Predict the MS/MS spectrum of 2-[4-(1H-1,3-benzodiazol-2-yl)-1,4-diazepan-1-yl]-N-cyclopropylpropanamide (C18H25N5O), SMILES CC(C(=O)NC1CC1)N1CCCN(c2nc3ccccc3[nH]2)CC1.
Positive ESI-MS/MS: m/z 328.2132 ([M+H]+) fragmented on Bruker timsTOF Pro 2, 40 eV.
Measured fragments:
strong (>30%): 200.119 [C12H14N3+] 174.103 [C10H12N3+]
medium (5-30%): 243.161 [C14H19N4+] 226.135 [C14H16N3+] 172.088 [C10H10N3+] 160.087 [C9H10N3+] 146.072 [C8H8N3+] 84.081 [C5H10N+]
CCS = 177.9
